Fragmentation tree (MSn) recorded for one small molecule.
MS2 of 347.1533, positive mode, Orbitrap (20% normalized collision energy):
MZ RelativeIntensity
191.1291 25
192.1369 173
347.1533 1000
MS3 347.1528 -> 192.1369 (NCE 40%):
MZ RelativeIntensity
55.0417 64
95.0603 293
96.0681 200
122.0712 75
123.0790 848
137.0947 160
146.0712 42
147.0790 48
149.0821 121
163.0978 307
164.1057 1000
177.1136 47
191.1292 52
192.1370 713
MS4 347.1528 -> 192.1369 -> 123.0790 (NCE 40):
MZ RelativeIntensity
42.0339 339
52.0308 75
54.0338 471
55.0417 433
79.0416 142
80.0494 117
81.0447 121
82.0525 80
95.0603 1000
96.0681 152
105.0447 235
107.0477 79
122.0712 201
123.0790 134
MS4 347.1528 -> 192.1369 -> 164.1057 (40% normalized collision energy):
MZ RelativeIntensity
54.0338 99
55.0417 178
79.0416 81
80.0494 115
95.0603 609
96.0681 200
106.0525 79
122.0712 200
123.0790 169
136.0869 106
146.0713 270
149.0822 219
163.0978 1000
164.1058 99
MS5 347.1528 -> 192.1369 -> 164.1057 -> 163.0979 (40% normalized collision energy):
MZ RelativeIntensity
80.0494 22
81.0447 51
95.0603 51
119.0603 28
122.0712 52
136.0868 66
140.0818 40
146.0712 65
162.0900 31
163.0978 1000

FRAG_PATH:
C17H23N4O2S+ -(C7H7O2S)-> C10H16N4+ -(C4H7N)-> C6H9N3+
C17H23N4O2S+ -(C7H7O2S)-> C10H16N4+ -(C2H4)-> C8H12N4+ -(H)-> C8H11N4+
What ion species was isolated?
[M+H]+
Elemental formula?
C17H22N4O2S
Inferred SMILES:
Cc1ccc(S(=O)(=O)Nc2c(C)nc(N3CCCC3)nc2C)cc1
